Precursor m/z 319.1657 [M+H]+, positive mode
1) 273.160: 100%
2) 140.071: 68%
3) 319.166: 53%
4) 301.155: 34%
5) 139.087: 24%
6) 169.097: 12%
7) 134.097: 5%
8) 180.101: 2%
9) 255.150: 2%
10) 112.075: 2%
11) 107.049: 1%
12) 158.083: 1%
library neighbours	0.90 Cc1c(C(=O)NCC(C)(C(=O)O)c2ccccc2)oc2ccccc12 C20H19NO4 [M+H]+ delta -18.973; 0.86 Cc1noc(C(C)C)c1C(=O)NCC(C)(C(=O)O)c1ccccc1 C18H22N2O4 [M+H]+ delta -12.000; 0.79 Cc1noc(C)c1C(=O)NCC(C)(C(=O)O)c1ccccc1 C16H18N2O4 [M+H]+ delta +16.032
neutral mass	318.1580
candidate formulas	C17H28ClFS (0.0 ppm), C17H22N2O4 (+1.5 ppm), C12H23ClN6O2 (+4.2 ppm), C7H21ClF2N10 (-7.2 ppm); 34 CHNOPSFCl formulas within 10 ppm
formula	C17H22N2O4
smiles	CN1CCC(C(=O)NCC(C)(C(=O)O)c2ccccc2)CC1=O
instrument	Bruker timsTOF Pro 2
collision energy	20 eV
ccs	170.8
